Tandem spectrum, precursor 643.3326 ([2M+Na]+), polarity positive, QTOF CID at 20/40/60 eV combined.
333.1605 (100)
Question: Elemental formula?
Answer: C16H26N2O2S
